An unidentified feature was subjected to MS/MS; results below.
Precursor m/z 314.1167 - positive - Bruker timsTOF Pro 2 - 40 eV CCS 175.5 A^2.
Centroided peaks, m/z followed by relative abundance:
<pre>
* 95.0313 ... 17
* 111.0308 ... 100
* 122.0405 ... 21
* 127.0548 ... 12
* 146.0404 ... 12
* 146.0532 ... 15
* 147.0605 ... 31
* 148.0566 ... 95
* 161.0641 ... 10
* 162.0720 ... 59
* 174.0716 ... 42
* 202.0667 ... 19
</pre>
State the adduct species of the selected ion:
[M+H]+
Determine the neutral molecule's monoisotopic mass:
313.1087
Ion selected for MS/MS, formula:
C14H13FN7O+
Identify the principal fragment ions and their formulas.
111.0308 C3H3N4O+, 95.0313 C6H4F+
Formula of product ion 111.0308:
C3H3N4O+
Anyone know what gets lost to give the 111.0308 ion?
C11H10FN3
Which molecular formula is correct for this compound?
C14H12FN7O
Sum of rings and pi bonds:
12
Functional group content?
amide; benzene ring; aryl fluoride
Structure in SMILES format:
O=C(Nc1nnc[nH]1)c1nnn(-c2ccc(F)cc2)c1C1CC1
